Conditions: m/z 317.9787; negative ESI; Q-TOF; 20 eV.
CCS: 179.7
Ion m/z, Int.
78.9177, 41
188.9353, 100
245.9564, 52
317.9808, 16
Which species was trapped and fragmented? [M-H]-
Chemical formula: C11H11BrFNO4
Formula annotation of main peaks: 188.9353 C6H3BrFO-, 78.9177 Br-
Peaks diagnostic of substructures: 78.9177 = bromide
Structure, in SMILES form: O=C(O)CCNC(=O)COc1ccc(F)cc1Br
Which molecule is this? 3-[2-(2-bromo-4-fluorophenoxy)acetamido]propanoic acid
